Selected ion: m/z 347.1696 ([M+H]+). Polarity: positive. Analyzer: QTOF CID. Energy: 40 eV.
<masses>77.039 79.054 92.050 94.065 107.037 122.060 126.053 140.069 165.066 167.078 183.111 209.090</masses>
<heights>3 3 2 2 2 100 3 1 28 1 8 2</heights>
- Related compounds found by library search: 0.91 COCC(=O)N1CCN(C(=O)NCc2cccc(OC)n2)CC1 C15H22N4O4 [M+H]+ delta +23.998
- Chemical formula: C15H21F3N4O2
- Annotate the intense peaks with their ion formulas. 183.111 C7H14F3N2+; 165.066 C8H9N2O2+; 122.060 C7H8NO+
- Substructures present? methoxy; tertiary amine; urea; pyridine; piperazine; trifluoromethyl
- What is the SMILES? COc1cccc(CNC(=O)N2CCN(CC(F)(F)F)C(C)C2)n1
